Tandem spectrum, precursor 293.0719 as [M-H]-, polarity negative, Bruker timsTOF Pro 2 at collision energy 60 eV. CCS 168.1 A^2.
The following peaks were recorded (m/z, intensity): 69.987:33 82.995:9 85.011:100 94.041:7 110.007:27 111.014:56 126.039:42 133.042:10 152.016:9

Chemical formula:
C12H14N4O3S
Assigned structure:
Cc1nc(CC(=O)Nc2ccn(CC(=O)O)n2)c(C)s1
What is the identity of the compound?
2-{3-[2-(2,5-dimethyl-1,3-thiazol-4-yl)acetamido]-1H-pyrazol-1-yl}acetic acid
